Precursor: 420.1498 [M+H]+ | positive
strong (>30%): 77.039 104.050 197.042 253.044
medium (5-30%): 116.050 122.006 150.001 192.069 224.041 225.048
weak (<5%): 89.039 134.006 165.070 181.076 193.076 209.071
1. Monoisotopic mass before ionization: 419.1416
2. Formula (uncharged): C22H21N5O2S
3. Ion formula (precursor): C22H22N5O2S+
4. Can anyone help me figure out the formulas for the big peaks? 253.044 C14H9N2OS+; 225.048 C13H9N2S+; 224.041 C13H8N2S+; 77.039 C6H5+
5. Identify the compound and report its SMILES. Cc1noc(C2CCCN(C(=O)c3cn(-c4ccccc4)nc3-c3cccs3)C2)n1
6. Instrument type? Bruker timsTOF Pro 2
7. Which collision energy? 60 eV
8. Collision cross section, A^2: 201.6
